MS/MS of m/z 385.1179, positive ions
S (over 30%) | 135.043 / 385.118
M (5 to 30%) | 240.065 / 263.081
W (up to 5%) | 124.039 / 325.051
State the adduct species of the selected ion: [M+H-H2O]+
Neutral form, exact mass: 402.1216
Provide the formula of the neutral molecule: C23H18N2O5
Assigned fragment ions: 263.081 C16H11N2O2+; 240.065 C14H10NO3+; 135.043 C8H7O2+
Fingerprint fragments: 135.043 = methylenedioxybenzyl or methoxybenzoyl
Propose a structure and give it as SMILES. O=C(CC1(O)C(=O)N(Cc2ccc3c(c2)OCO3)c2ccccc21)c1ccccn1
Name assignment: 1-(1,3-benzodioxol-5-ylmethyl)-3-hydroxy-3-[2-oxo-2-(2-pyridinyl)ethyl]-1,3-dihydro-2H-indol-2-one
Which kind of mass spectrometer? Orbitrap ID-X
Collision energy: 20% (normalized)
